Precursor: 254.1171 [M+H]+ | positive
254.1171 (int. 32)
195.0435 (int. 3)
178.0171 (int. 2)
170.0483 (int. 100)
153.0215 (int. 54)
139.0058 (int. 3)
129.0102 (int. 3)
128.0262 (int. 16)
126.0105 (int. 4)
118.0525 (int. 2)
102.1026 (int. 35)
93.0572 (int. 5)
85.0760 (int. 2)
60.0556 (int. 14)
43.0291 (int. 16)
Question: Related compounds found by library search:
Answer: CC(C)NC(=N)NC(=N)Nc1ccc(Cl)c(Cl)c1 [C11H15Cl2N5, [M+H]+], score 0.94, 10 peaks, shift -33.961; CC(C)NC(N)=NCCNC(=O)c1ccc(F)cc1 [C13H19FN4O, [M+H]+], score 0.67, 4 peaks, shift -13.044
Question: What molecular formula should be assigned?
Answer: C11H16ClN5
Question: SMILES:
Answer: CC(C)N=C(N)N=C(N)Nc1ccc(Cl)cc1
Question: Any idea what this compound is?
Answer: chlorguanide
Question: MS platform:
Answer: Orbitrap ID-X
Question: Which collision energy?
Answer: merged NCE 20/30/60
